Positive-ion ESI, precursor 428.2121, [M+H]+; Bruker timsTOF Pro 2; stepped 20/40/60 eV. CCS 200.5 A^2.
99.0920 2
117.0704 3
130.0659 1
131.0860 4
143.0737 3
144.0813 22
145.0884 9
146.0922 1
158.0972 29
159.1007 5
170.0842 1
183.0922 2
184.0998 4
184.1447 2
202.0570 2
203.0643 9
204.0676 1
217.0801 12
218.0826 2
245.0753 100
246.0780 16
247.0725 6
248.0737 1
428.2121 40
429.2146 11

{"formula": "C22H29N5O2S", "smiles": "Cc1ccc(C)c(-n2ccnc2SCC(=O)N2CCN(CC(=O)NC3CC3)CC2)c1"}
